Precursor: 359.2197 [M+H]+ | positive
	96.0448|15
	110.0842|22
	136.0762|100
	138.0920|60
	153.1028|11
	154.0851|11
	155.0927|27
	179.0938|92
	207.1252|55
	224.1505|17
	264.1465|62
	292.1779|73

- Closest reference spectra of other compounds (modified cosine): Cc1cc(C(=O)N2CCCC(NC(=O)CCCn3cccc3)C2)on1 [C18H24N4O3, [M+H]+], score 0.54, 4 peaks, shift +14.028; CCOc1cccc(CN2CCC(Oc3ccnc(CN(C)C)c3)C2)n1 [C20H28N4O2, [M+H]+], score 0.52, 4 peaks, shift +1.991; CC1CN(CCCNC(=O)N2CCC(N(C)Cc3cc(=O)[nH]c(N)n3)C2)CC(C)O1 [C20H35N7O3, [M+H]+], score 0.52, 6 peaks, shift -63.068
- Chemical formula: C18H26N6O2
- Any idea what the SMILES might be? N(C)(Cc1cc(=O)[nH]c(N)n1)C1CCN(C(=O)CCCn2cccc2)C1
- MS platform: Bruker timsTOF Pro 2
- Collision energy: 40 eV
- Collision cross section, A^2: 179.6
